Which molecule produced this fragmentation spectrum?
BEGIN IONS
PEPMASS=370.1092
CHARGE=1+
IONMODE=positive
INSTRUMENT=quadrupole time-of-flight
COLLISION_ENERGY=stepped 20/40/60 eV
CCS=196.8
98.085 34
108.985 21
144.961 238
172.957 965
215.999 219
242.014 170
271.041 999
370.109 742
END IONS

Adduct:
[M+H]+
Proposed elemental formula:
C17H21Cl2N3O2
Top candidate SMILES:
O=C(CN1CCN(C(=O)c2cc(Cl)cc(Cl)c2)CC1)N1CCCC1
